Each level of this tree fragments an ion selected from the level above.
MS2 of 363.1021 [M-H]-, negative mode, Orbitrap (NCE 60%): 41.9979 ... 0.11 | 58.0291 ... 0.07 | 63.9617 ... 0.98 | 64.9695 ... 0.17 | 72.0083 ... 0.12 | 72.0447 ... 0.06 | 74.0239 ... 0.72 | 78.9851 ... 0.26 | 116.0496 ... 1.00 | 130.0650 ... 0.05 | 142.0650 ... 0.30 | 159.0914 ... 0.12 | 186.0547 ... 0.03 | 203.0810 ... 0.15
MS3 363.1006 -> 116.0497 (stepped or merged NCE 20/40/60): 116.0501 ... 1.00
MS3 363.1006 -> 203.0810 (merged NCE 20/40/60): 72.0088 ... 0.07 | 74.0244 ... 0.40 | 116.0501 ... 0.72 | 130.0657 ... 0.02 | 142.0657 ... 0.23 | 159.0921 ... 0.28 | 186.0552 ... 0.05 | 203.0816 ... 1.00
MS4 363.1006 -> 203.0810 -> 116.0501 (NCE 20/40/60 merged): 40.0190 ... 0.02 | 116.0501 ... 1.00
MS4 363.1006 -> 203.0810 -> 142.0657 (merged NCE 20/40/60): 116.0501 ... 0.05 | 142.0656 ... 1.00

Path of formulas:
C17H19N2O5S- -(C9H13NO5S)-> C8H6N-
C17H19N2O5S- -(C6H8O3S)-> C11H11N2O2- -(C3H5NO2)-> C8H6N-
C17H19N2O5S- -(C6H8O3S)-> C11H11N2O2- -(CH3NO2)-> C10H8N-
Elemental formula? C17H20N2O5S
Structure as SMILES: O=C(CC1CCS(=O)(=O)C1)NC(Cc1c[nH]c2ccccc12)C(=O)O
